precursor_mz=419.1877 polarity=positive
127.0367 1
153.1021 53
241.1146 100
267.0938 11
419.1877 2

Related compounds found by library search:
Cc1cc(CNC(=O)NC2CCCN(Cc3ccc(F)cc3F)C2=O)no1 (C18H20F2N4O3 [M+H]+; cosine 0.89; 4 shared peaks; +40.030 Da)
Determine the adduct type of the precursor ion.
[M+H]+
Which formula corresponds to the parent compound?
C21H24F2N4O3
Label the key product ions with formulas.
267.0938 C13H13F2N2O2+; 241.1146 C12H15F2N2O+; 153.1021 C8H13N2O+
functional_groups:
lactam, urea, benzene ring, aryl fluoride
SMILES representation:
O=C(NCc1noc2c1CCCC2)NC1CCCN(Cc2ccc(F)cc2F)C1=O
Instrument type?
Orbitrap ID-X
Collision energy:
NCE 20%
